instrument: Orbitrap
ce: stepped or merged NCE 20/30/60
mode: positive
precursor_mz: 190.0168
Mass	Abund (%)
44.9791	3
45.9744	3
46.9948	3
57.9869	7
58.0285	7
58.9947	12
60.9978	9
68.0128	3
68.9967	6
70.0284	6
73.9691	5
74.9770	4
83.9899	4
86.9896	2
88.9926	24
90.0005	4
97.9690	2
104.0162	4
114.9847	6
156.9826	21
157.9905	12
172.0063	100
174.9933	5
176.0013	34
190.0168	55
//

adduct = [M+H]+
formula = C6H7NO4S
groups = carboxylic acid; methoxy
smiles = COc1nsc(OC)c1C(=O)O
